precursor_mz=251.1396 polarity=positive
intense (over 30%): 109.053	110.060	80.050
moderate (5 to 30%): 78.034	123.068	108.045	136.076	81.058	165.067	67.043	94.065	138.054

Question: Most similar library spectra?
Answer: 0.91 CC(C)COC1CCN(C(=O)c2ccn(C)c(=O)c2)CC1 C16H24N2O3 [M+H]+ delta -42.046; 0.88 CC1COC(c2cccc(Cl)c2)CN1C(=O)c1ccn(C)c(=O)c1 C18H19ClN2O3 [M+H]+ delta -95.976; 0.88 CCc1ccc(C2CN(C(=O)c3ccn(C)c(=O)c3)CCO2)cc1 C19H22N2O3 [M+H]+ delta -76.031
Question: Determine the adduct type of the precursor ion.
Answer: [M+H]+
Question: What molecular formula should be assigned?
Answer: C13H18N2O3
Question: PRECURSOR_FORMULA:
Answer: C13H19N2O3+
Question: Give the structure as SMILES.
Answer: c1c(C(=O)N2CCOC(C)(C)C2)ccn(C)c1=O
Question: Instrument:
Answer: Bruker timsTOF Pro 2
Question: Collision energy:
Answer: 60 eV
Question: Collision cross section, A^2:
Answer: 161.1
